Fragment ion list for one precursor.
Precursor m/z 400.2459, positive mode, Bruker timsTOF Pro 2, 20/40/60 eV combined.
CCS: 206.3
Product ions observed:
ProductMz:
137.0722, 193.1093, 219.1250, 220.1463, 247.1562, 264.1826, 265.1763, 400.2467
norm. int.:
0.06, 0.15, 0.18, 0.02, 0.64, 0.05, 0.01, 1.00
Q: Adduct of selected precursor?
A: [M+H]+
Q: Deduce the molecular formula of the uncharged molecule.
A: C20H29N7O2
Q: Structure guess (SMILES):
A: N1(c2cc(N3CCCC(NC(=O)c4cc(C(C)C)[nH]n4)C3)ncn2)CCOCC1
